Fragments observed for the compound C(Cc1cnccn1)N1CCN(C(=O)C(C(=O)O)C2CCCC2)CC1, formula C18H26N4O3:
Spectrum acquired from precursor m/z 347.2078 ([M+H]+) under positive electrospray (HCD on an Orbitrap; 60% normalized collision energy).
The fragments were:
dominant (over 30%): 99.0913
intermediate (5 to 30%): 55.0540 56.0493 70.0648 81.0696 83.0852 98.0836 101.1070 109.0645
minor (up to 5%): 44.0493 84.0679
